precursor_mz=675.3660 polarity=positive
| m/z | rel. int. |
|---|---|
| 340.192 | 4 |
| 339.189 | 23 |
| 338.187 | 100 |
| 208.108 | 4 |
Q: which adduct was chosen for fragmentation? [2M+H]+
Which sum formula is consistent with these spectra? C20H23N3O2
Moieties: amide, urea, benzene ring
Q: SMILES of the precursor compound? CN(CC1(c2ccccc2)CC1)C(=O)NCc1cccc(C(N)=O)c1
Instrument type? Bruker timsTOF Pro 2
Which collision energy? 20 eV
CCS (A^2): 253.1
